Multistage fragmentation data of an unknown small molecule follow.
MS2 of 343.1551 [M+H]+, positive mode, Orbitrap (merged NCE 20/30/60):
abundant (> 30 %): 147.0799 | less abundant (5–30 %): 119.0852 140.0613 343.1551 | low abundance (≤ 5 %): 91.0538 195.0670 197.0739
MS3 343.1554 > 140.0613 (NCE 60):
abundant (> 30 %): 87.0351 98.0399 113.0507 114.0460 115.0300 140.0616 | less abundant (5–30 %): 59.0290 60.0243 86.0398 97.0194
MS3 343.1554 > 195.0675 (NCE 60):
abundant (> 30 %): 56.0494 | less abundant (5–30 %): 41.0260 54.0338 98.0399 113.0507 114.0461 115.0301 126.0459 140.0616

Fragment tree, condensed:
C18H20FN4O2+ -(C12H13NO2)-> C6H7FN3+
C18H20FN4O2+ -(C10H12O)-> C8H8FN4O+
Question: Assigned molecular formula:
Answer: C18H19FN4O2
Question: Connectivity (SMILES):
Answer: Cc1cc(C)c(C(=O)N2CCN(c3ncc(F)cn3)C(=O)C2)c(C)c1
